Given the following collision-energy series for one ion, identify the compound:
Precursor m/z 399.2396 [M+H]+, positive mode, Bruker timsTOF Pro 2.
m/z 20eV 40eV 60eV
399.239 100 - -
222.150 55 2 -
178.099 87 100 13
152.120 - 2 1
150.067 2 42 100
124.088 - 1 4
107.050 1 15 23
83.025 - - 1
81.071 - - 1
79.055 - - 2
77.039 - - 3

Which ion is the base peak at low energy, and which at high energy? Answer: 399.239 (C22H31N4O3+) and 150.067 (C7H8N3O+), respectively.
Q: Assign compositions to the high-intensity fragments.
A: 222.150 C13H20NO2+, 178.099 C9H12N3O+, 150.067 C7H8N3O+, 107.050 C7H7O+
Q: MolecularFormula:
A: C22H30N4O3
Q: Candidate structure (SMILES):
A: Cn1nc(C2CCC2)cc1NC(=O)N(Cc1cccc(O)c1)C1CCC(O)CC1
